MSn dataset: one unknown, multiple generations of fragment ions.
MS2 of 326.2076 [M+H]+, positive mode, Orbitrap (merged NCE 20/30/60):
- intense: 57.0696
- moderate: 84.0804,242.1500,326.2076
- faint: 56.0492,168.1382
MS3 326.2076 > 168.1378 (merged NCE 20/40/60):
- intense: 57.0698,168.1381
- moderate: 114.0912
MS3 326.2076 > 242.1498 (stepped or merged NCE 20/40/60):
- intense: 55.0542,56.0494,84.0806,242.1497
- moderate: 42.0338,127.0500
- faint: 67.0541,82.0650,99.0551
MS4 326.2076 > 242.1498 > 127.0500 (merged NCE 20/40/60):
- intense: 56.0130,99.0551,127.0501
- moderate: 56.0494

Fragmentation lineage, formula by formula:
C16H28N3O4+ -(C6H10N2O3)-> C10H18NO+
C16H28N3O4+ -(C5H8O)-> C11H20N3O3+ -(C6H13NO)-> C5H7N2O2+
Formula	C16H27N3O4
Smiles	COCCN1C(=O)CN(C2CCN(C(=O)C(C)(C)C)CC2)C1=O
